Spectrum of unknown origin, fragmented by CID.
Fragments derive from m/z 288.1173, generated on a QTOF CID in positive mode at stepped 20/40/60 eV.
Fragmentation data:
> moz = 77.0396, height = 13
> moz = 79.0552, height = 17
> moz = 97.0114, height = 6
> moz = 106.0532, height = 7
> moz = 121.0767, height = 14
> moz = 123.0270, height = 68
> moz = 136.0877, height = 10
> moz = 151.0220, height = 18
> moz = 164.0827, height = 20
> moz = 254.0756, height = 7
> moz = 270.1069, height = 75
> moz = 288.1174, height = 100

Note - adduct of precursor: [M+H]+. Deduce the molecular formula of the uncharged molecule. C15H17N3OS. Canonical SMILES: CN(C)c1ccc(NC(=O)c2sccc2C2CC2)nc1.
